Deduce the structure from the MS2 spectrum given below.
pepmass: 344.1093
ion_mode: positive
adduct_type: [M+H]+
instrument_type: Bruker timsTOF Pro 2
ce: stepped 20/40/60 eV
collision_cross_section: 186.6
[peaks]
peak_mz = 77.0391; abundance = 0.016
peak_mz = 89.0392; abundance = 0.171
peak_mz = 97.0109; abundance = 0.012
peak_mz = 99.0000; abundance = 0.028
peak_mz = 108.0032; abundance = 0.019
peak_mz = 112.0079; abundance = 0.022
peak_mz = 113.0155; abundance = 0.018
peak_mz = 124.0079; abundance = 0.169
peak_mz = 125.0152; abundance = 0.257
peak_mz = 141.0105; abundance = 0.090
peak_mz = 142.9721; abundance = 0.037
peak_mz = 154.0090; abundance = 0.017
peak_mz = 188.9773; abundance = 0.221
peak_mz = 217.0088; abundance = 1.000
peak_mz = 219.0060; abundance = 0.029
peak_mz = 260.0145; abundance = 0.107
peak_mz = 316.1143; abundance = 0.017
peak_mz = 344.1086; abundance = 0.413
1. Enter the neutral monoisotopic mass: 343.1009
2. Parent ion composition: C16H23ClNO3S+
3. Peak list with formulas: 260.0145 C10H11ClNO3S+; 217.0088 C9H10ClO2S+; 188.9773 C7H6ClO2S+; 142.9721 C6H4ClS+; 125.0152 C7H6Cl+; 89.0392 C7H5+
4. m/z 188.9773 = C7H6ClO2S+
5. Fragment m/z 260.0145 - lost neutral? C6H12
6. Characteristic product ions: 125.0152 = chlorobenzyl
7. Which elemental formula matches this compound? C16H22ClNO3S
8. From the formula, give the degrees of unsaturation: 6
9. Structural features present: amide; benzene ring; aryl chloride
10. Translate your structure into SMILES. CCCC1(C(=O)NCc2cc(Cl)cc(S(=O)(=O)CC)c2)CC1
